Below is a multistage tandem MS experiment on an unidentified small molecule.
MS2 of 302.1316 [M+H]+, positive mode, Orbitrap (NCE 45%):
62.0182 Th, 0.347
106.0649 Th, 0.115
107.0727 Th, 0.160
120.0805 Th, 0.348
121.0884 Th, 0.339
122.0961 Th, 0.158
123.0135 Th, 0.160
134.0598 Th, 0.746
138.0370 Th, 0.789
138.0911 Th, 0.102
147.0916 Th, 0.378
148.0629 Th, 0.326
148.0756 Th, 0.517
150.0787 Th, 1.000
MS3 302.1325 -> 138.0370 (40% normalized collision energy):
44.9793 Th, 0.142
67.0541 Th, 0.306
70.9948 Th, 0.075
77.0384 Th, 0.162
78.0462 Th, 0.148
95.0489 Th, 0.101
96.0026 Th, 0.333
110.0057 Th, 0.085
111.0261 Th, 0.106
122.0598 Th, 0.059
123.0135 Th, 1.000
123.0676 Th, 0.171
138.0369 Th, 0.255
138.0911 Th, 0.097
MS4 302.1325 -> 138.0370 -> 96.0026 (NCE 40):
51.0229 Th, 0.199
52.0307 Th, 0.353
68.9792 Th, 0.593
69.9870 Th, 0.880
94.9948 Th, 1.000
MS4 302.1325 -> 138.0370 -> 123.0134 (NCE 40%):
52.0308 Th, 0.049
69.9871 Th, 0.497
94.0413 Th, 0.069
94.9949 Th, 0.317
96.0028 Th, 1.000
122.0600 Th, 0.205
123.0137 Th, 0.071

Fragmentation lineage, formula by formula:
C16H20N3OS+ -(C9H12N2O)-> C7H8NS+ -(C2H4N)-> C5H4S+
C16H20N3OS+ -(C9H12N2O)-> C7H8NS+ -(CH3)-> C6H5NS+
Which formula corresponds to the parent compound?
C16H19N3OS
Propose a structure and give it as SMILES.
c1(N(C)C)cccc(C(=O)NN=Cc2ccc(CC)s2)c1
